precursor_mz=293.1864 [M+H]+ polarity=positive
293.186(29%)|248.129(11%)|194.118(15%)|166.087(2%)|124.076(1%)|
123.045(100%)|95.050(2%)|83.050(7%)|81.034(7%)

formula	C16H24N2O3
groups	amide, tertiary amine, piperazine, furan
smiles	CCN1CCN(C(=O)c2cc(C)oc2C)CC12CCOC2
instrument	Bruker timsTOF Pro 2
collision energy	stepped 20/40/60 eV
ccs	170.9
